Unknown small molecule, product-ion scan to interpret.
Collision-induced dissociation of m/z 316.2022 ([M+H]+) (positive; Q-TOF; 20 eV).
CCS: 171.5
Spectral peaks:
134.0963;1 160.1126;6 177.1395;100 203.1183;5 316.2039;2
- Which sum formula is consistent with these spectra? C18H25N3O2
- Please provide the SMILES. CC1CN(C)c2ccccc2CN1C(=O)NC1CC2CCC1O2
- Name: 1,3-dimethyl-N-{7-oxabicyclo[2.2.1]heptan-2-yl}-2,3,4,5-tetrahydro-1H-1,4-benzodiazepine-4-carboxamide
